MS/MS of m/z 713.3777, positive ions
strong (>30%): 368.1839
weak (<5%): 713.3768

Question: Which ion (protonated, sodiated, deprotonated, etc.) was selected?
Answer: [2M+Na]+
Question: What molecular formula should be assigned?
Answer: C20H27NO4
Question: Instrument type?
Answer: Bruker timsTOF Pro 2
Question: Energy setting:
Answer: 20/40/60 eV combined
Question: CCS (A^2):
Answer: 266.0
